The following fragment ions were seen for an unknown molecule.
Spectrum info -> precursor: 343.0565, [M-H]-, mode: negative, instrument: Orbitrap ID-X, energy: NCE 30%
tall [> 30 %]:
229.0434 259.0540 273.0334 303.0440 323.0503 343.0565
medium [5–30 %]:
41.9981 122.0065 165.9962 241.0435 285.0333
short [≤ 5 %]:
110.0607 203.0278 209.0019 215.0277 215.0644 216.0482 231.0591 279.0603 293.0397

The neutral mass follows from [M-H]- as 343.0565 + 1.0073 = 344.0638 Da.
61 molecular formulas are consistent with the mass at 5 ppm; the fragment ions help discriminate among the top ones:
C12H16F3O6P +0.3 ppm, 91%
C9H15ClF2N6O2S +1.2 ppm, 82%
C14H14F2N2O4S -1.3 ppm, 95%
Result: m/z 122.0065 explained (C6H4NS-, C14H14F2N2O4S); not explained (C12H16F3O6P).
C14H14F2N2O4S explains the most fragment signal, so it is taken as the formula (-1.3 ppm, 8 rings plus double bonds).
Fragment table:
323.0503 C14H12FN2O4S-, loss of hydrogen fluoride (FH)
303.0440 C14H11N2O4S-, loss of F2H2
285.0333 C14H9N2O3S-, loss of F2H4O
273.0334 C13H9N2O3S-, loss of CH4F2O
122.0065 C6H4NS-, loss of C8H9F2NO4
110.0607 C6H8NO-, loss of C8H5F2NO3S
41.9981 CNO-, loss of C13H13F2NO3S; cyanate
Correct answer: O=C(NC1CCOCCC1(F)F)c1cc2sc(C(=O)O)cc2[nH]1 with formula C14H14F2N2O4S
